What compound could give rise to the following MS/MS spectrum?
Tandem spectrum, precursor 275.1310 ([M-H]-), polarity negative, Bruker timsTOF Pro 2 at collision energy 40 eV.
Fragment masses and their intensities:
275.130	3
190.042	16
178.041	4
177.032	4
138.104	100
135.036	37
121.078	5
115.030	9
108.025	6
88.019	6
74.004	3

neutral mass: 276.1386
formula: C14H17FN4O
rdbe: 8
name: rac-N-{[(1R,3S)-3-aminocyclopentyl]methyl}-3-(4-fluorophenyl)-1,2,4-oxadiazol-5-amine
smiles: NC1CCC(CNc2nc(-c3ccc(F)cc3)no2)C1
